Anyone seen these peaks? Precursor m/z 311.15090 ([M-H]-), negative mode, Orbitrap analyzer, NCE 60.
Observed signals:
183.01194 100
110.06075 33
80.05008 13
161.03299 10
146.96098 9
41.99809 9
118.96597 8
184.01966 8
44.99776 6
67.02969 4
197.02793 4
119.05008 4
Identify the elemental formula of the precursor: C17H19N4O2-. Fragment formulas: 110.06075 C6H8NO-; 80.05008 C5H6N-; 41.99809 CNO-. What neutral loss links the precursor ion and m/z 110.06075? C11H11N3O. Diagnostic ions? 41.99809 = cyanate. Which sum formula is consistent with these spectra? C17H20N4O2. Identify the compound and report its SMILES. O=C(Nc1cccc(Cn2cccn2)c1)N1C2CCC1COC2.
